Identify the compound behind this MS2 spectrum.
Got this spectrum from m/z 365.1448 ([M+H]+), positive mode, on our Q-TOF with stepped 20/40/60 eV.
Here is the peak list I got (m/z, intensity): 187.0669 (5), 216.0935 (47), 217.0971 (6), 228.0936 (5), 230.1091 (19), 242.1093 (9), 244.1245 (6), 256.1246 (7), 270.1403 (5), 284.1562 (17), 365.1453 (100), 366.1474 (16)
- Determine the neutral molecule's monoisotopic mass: 364.1369
- Top-ranked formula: C17H21FN4O2S
- From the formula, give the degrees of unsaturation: 9
- Title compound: {1-[4-(2-fluorophenyl)-5-methylpyrimidin-2-yl]piperidin-4-yl}methanesulfonamide
- Structure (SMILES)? Cc1cnc(N2CCC(CS(N)(=O)=O)CC2)nc1-c1ccccc1F
